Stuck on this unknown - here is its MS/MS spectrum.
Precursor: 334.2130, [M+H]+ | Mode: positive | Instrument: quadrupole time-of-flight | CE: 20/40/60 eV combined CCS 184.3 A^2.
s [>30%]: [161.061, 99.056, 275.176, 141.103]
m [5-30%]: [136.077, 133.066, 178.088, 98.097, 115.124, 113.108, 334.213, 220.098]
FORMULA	C18H27N3O3
SMILES	COc1ccc(C(CC(=O)N2CCC(N)CC2C)NC(C)=O)cc1
